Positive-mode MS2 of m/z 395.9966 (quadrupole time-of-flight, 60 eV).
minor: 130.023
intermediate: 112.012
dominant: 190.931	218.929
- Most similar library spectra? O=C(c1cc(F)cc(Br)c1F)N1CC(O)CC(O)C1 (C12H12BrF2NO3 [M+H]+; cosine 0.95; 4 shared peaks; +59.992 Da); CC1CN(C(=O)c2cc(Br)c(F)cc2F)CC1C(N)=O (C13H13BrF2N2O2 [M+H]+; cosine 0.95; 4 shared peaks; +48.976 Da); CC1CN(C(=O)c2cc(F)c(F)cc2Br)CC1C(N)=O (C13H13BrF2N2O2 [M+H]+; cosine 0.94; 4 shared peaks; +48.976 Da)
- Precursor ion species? [M+H]+
- Neutral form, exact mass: 394.9881
- From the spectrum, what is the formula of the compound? C16H9BrF3N3O
- Precursor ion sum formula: C16H10BrF3N3O+
- Any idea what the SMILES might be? O=C(Nc1cnn(-c2ccccc2F)c1)c1cc(F)c(F)cc1Br
